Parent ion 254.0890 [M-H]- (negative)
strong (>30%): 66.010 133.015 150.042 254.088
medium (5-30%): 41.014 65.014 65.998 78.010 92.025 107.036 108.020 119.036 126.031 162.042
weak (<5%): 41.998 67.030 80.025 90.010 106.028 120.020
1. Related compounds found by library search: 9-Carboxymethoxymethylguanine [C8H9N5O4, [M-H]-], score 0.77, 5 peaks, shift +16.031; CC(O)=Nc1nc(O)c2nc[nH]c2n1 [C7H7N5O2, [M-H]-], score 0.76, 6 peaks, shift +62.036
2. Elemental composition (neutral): C9H13N5O4
3. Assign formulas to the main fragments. 162.042 C6H4N5O-; 150.042 C5H4N5O-; 133.015 C5HN4O-; 120.020 C5H2N3O-; 119.036 C5H3N4-; 107.036 C4H3N4-; 41.998 CNO-
4. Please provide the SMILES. Nc1nc(=O)c2ncn(COC(CO)CO)c2[nH]1
5. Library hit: Ganciclovir
6. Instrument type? Orbitrap ID-X, MSn scans merged into one pseudo-MS2
7. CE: stepped or merged NCE 20/30/40/60
